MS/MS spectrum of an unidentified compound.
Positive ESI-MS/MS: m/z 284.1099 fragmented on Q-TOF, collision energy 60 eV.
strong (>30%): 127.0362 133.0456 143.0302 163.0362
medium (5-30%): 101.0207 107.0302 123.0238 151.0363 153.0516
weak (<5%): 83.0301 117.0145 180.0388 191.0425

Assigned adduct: [M+H]+. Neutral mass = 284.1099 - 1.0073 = 283.1026 Da.
25 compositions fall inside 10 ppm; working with C14H15F2NO3 (+2.2 ppm; RDBE 7).
Fragment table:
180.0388 C10H6F2O+, loss of C4H10NO2
163.0362 C10H5F2+, loss of C4H11NO3
153.0516 C9H7F2+, loss of C5H9NO3
151.0363 C9H5F2+, loss of C5H11NO3
127.0362 C7H5F2+, loss of C7H11NO3
Final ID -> CC(C(=O)O)N(C)C(=O)C1CC1c1ccc(F)cc1F | C14H15F2NO3
